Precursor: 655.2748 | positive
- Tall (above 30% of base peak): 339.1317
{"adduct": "[2M+Na]+", "neutral_mass": "316.1423", "formula": "C17H20N2O4", "precursor_ion": "C34H40N4NaO8+", "instrument": "Bruker timsTOF Pro 2", "collision_energy": "60 eV", "ccs": "243.8"}
